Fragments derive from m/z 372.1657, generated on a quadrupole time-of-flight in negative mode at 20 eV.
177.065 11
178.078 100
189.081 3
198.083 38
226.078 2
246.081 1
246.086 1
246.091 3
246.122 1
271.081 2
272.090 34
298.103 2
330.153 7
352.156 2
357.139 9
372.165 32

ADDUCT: [M-H]-
FORMULA: C16H22F3N5O2
SMILES: CC(=O)NC(C)(C)c1noc(C(C)c2c(C)nn(CC(F)(F)F)c2C)n1
